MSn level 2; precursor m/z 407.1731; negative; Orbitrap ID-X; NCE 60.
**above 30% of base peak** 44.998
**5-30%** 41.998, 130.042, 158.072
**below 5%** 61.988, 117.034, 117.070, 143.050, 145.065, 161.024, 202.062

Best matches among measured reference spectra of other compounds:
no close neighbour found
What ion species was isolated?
[M+HCOO]-
Which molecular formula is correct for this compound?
C21H22N4O2
Annotate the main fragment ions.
158.072 C9H8N3-; 117.034 C8H5O-; 41.998 CNO-
Do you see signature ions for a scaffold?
41.998 = cyanate
Molecular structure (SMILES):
Cn1cc(C(=O)NCC2(C(O)c3ccccc3)CC2)c(-c2cccnc2)n1
